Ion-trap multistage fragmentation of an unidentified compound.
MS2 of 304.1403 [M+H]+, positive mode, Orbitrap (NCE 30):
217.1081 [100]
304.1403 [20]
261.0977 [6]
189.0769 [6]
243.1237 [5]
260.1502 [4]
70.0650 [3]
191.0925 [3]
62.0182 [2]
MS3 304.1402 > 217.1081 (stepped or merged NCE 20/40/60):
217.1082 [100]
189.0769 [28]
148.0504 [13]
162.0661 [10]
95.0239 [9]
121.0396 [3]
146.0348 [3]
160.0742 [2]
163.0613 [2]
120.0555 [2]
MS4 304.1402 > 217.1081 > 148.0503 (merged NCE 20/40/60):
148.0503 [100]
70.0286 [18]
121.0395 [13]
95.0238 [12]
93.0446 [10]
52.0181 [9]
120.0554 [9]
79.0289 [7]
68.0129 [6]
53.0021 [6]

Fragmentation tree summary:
C14H18N5O3+ -(C3H5NO2)-> C11H13N4O+ -(C4H7N)-> C7H6N3O+
{"formula": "C14H17N5O3", "name": "pipemidic acid", "smiles": "CCn1cc(C(=O)O)c(=O)c2cnc(N3CCNCC3)nc21"}
